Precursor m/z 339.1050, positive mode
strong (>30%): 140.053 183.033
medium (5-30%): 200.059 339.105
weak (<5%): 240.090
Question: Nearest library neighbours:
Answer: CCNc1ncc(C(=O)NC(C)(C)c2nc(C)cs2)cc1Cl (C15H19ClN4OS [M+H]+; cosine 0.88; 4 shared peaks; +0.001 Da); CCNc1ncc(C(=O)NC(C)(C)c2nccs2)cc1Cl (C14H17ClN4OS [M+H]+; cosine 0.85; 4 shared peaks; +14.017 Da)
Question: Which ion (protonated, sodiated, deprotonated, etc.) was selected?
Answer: [M+H]+
Question: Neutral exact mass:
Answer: 338.0968
Question: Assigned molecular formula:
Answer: C15H19ClN4OS
Question: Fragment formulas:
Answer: 200.059 C8H11ClN3O+; 183.033 C8H8ClN2O+; 140.053 C7H10NS+
Question: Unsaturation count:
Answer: 8
Question: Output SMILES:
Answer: CCNc1ncc(C(=O)NC(C)(C)c2ncc(C)s2)cc1Cl
Question: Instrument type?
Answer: Bruker timsTOF Pro 2
Question: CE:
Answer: 20 eV
Question: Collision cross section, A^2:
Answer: 184.4
